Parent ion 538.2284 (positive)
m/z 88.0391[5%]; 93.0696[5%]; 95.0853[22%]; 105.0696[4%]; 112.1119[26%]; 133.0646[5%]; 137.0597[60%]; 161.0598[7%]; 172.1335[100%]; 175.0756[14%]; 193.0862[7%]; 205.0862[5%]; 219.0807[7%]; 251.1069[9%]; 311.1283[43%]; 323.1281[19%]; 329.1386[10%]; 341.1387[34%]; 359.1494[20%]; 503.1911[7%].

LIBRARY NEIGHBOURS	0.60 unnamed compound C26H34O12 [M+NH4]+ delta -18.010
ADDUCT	[M+NH4]+
FORMULA	C26H32O11
FRAGMENTS	359.1494 C20H23O6+, 341.1387 C20H21O5+, 329.1386 C19H21O5+, 323.1281 C20H19O4+, 311.1283 C19H19O4+, 251.1069 C17H15O2+, 175.0756 C11H11O2+, 137.0597 C8H9O2+
NP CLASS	Shikimates and Phenylpropanoids / Lignans
SMILES	COc1cc(C2Oc3c(OC)cc(C=CCO)cc3C2CO)ccc1OC1OC(CO)C(O)C(O)C1O
NAME	Dehydrodiconiferyl alcohol 4-O-beta-D-glucopyranoside
REPORTED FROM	Pedicularis torta, Pedicularis longiflora
INSTRUMENT	Orbitrap ID-X
COLLISION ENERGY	NCE 15/20/60 merged
